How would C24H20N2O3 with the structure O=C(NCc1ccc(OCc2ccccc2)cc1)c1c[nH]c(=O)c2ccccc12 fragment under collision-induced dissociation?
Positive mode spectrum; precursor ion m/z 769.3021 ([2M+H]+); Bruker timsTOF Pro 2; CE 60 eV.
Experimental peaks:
91.0546 100
172.0400 28
236.1074 26
197.0967 17
279.1135 3
